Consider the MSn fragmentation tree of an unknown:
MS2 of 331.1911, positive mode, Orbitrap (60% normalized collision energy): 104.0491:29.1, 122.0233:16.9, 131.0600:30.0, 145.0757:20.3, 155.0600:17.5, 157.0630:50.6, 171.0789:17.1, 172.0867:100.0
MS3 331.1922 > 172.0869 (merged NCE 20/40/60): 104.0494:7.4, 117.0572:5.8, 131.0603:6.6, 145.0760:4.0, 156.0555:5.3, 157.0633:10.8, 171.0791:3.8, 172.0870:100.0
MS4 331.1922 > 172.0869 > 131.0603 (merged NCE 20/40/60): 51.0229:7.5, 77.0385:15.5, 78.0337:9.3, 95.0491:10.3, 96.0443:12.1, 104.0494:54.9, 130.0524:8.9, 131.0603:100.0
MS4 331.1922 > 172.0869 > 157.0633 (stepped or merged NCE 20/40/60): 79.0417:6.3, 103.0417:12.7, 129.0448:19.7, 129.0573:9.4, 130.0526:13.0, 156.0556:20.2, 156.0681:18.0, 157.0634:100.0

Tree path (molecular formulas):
C21H23N4+ -(C11H13N)-> C10H10N3+ -(C2H3N)-> C8H7N2+
C21H23N4+ -(C11H13N)-> C10H10N3+ -(CH3)-> C9H7N3+
adduct	[M+H-H2O]+
formula	C21H24N4O
smiles	Cn1cc(CNCC2(O)CCCc3ccccc32)c(-c2ccncc2)n1
